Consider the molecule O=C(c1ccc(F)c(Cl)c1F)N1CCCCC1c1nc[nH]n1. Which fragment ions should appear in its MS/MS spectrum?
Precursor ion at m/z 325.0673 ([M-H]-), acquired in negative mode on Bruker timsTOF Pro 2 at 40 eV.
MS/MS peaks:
>30% at m/z 146.034, 146.982, 177.078, 278.050.
5-30% at m/z 107.061.
<5% at m/z 207.009, 320.022.
CCS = 241.0
